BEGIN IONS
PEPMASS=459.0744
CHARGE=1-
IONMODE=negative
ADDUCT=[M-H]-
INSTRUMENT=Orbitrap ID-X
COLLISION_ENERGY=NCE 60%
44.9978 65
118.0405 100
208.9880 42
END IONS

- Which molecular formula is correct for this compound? C21H15F3N4O3S
- Unsaturation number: 15
- Candidate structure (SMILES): O=C(NCc1ccc(S(=O)(=O)c2cccc(C(F)(F)F)c2)cc1)c1cnc2[nH]ncc2c1
